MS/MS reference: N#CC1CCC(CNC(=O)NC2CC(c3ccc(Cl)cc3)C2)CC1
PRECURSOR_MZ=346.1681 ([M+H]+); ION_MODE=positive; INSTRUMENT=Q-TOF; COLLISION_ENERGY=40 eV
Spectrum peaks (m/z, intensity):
95.086,0.05 / 103.055,0.04 / 115.055,0.08 / 122.097,0.02 / 125.016,0.27
127.055,0.05 / 128.063,0.12 / 129.071,0.56 / 130.078,1.00 / 137.016,0.03
139.031,0.17 / 150.024,0.02 / 163.032,0.03 / 165.047,0.54
CCS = 200.3
